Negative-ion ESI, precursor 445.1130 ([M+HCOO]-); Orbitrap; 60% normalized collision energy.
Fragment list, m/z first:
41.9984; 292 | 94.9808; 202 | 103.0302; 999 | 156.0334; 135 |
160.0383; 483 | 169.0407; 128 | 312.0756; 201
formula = C20H15F3N4O2
smiles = CC(=O)C1=C(C)N(c2cccc(C(F)(F)F)c2)C(=O)NC1c1ccc(C#N)nc1
